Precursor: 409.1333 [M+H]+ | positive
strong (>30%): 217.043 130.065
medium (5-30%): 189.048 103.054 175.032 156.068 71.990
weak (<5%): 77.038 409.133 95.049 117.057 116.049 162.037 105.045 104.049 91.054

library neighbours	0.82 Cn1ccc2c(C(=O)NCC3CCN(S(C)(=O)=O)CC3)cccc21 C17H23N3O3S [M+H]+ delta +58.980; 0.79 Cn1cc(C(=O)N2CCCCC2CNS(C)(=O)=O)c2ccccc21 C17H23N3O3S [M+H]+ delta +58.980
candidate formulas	C21H20N4O3S (+1.0 ppm), C15H27F3O5S2 (+2.0 ppm), C18H18F6N2O2 (-3.0 ppm), C12H21ClN8O6 (-3.0 ppm), C18H19ClF2N6O (-4.1 ppm); 97 CHNOPSFCl formulas within 5 ppm
formula	C21H20N4O3S
fragments	217.043 C11H9N2OS+; 189.048 C10H9N2S+; 175.032 C9H7N2S+; 103.054 C8H7+; 77.038 C6H5+
smiles	CCOc1ccc(-c2noc(CSc3nccn3-c3ccccc3)n2)cc1OC
instrument	Orbitrap ID-X, MSn scans merged into one pseudo-MS2
collision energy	merged NCE 20/30/40/60
